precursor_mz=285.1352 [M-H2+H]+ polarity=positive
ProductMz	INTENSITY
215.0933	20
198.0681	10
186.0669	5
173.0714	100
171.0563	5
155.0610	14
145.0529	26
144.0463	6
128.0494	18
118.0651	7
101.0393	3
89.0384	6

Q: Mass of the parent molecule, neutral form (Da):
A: 286.1430
Q: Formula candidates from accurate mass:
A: C12H19FN4O3 (-1.9 ppm), C15H18N4O2 (+2.1 ppm), C8H15FN10O (+7.5 ppm); 23 CHNOPSFCl formulas within 10 ppm
Q: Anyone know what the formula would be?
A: C15H18N4O2
Q: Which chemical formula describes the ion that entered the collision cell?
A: C15H17N4O2+
Q: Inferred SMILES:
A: CC(C)c1nc(CNc2ccc3c(c2)C(=O)NCC3)no1
Q: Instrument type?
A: Bruker timsTOF Pro 2
Q: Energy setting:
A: 20/40/60 eV combined
Q: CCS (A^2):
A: 168.9
